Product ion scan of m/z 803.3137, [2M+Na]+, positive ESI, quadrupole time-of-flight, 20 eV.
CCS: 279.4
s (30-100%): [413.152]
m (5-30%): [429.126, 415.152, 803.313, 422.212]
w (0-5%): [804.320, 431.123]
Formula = C20H26N2O4S
